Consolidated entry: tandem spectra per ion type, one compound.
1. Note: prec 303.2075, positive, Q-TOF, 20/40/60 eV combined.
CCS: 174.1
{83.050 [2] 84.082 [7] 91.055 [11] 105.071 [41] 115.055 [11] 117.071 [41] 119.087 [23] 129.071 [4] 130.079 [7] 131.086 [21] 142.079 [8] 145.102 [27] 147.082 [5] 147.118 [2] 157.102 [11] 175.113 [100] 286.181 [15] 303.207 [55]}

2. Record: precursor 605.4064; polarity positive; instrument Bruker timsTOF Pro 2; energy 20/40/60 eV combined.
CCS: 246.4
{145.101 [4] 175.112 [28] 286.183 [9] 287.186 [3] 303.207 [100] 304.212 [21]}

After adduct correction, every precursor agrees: 302.2002 from 303.2075 as [M+H]+; 302.1996 from 605.4064 as [2M+H]+.
1. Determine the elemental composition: C18H26N2O2
2. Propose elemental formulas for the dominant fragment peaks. from the [M+H]+ precursor, 175.113 C12H15O+; 145.102 C11H13+; 119.087 C9H11+; 117.071 C9H9+; 105.071 C8H9+
3. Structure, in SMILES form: Cc1ccc(C2(C(=O)N3CCCC(N)C3)CCOCC2)cc1
4. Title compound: 1-[4-(4-methylphenyl)oxane-4-carbonyl]piperidin-3-amine
